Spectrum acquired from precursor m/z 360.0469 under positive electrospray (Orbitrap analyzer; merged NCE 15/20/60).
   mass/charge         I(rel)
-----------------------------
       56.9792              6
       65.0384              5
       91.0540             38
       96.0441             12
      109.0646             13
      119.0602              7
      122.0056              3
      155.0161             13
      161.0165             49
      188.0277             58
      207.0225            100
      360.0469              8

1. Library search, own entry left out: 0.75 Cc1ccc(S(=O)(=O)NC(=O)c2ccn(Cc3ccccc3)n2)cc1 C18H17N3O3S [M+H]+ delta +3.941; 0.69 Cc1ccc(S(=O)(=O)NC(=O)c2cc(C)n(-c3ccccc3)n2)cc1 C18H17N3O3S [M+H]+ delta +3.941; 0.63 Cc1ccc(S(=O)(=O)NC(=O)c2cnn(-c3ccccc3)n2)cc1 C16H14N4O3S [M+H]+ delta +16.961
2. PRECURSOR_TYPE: [M+H]+
3. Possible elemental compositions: C16H13N3O3S2 (-0.6 ppm), C12H10FN3O9 (-1.3 ppm), C16H10F5NOS (-2.0 ppm), C16H11ClFN5S (-3.2 ppm), C11H13F3NO7P (+4.0 ppm); 67 CHNOPSFCl formulas within 5 ppm
4. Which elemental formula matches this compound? C16H13N3O3S2
5. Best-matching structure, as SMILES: Cc1ccc(S(=O)(=O)NC(=O)c2csc(-c3ccccn3)n2)cc1
